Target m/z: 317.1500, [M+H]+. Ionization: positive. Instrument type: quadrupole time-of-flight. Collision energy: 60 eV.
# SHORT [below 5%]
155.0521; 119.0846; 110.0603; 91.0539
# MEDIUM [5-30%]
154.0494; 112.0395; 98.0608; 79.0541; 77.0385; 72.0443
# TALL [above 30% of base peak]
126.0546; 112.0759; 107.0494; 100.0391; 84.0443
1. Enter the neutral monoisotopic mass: 316.1423
2. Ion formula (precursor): C17H21N2O4+
3. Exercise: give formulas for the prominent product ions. 126.0546 C6H8NO2+; 112.0759 C6H10NO+; 112.0395 C5H6NO2+; 107.0494 C7H7O+; 100.0391 C4H6NO2+; 84.0443 C4H6NO+; 79.0541 C6H7+; 77.0385 C6H5+
4. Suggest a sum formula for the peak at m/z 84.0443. C4H6NO+
5. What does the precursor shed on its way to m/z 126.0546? C11H13NO2
6. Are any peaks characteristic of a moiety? 91.0539 = benzyl/tropylium; 77.0385 = phenyl
7. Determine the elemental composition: C17H20N2O4
8. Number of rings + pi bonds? 9
9. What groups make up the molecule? amide; imide; benzene ring
10. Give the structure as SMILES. CC1CN(C(=O)CCN2C(=O)CCC2=O)Cc2ccccc2O1
